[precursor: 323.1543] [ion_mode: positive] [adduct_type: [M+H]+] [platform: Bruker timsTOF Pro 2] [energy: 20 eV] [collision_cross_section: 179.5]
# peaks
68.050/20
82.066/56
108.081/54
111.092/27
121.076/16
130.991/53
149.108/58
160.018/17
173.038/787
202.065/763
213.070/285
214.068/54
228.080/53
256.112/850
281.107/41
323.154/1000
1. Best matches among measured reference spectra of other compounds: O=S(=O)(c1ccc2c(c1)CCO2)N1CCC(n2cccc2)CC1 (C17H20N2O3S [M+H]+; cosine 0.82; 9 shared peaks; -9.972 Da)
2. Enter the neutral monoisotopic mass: 322.1463
3. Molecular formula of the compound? C15H22N4O2S
4. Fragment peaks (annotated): 256.112 C11H18N3O2S+; 213.070 C9H13N2O2S+; 149.108 C9H13N2+; 108.081 C7H10N+; 82.066 C5H8N+
5. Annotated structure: CC(C)n1cc(S(=O)(=O)N2CCC(n3cccc3)CC2)cn1
